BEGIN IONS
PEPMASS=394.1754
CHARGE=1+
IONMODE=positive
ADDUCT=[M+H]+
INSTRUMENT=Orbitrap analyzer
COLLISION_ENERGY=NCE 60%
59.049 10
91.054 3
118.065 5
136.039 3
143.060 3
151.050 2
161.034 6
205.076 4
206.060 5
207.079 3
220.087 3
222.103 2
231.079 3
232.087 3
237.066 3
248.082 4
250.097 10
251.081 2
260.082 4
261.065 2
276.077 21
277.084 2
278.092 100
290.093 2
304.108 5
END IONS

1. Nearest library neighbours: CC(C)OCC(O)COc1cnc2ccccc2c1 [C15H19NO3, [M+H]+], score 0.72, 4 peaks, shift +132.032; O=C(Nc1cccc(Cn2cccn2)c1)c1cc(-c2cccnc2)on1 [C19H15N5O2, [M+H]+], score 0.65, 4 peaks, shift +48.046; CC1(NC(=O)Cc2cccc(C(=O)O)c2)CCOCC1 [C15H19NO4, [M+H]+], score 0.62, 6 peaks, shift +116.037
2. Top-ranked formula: C22H23N3O4
3. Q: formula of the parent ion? C22H24N3O4+
4. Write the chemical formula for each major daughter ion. 278.092 C16H12N3O2+; 276.077 C16H10N3O2+; 250.097 C15H12N3O+
5. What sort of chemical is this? Organoheterocyclic compounds > Diazanaphthalenes > Benzodiazines
6. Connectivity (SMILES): C#Cc1cccc(Nc2ncnc3cc(OCCOC)c(OCCOC)cc23)c1
7. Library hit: Erlotinib
